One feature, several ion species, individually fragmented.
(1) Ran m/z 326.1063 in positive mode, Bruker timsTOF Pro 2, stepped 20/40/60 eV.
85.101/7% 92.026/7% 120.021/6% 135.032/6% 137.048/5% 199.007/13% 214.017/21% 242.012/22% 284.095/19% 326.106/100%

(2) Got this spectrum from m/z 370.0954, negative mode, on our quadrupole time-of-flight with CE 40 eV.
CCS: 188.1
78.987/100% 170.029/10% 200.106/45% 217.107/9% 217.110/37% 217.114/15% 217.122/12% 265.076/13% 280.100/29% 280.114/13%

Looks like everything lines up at 325.0990 from 326.1063 as [M+H]+; 325.0972 from 370.0954 as [M+HCOO]- neutral.
- Which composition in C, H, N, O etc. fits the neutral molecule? C15H19NO5S
- Fragment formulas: from the [M+H]+ precursor, 284.095 C13H18NO4S+, 242.012 C9H8NO5S+, 214.017 C8H8NO4S+, 199.007 C8H7O4S+, 85.101 C6H13+
- Suggested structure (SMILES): CC(CC(=O)Nc1cc(C(=O)O)cc(S(C)(=O)=O)c1)C1CC1
- Name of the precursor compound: 3-(3-cyclopropylbutanamido)-5-methanesulfonylbenzoic acid
